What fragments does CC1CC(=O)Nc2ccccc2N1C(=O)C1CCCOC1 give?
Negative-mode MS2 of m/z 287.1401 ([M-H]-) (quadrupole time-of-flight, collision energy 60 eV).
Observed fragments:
pk 106.0549 6 = C6H6N2-,
pk 107.0628 100 = C6H7N2-,
pk 117.0455 17 = C7H5N2-,
pk 131.0614 5 = C8H7N2-,
pk 133.0408 43 = C7H5N2O-,
pk 155.0602 5,
pk 156.0681 9 = C7H10NO3-,
pk 157.0767 31
